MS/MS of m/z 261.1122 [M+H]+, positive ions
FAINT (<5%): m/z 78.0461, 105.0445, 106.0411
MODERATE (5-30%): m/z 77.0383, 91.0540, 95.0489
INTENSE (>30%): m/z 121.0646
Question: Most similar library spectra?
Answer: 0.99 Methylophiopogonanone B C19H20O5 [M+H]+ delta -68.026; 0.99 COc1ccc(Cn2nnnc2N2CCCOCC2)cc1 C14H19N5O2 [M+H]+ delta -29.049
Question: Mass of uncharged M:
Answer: 260.1049
Question: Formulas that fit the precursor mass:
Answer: C15H16O4 (+0.2 ppm), C7H18ClFN4O3 (-0.9 ppm), C13H18F2OS (+1.1 ppm), C8H13F5N4 (-4.3 ppm); 11 CHNOPSFCl formulas within 5 ppm
Question: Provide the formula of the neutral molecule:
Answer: C15H16O4
Question: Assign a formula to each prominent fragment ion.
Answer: 121.0646 C8H9O+; 95.0489 C6H7O+; 91.0540 C7H7+
Question: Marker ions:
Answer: 121.0646 = methoxybenzyl; 91.0540 = benzyl/tropylium; 77.0383 = phenyl
Question: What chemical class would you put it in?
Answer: Phenylpropanoids and polyketides > Kavalactones
Question: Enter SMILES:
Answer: COc1ccc(CCc2cc(OC)cc(=O)o2)cc1
Question: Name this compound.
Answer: 7,8-Dihydroyangonin
Question: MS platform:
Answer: Orbitrap ID-X
Question: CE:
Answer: NCE 60%
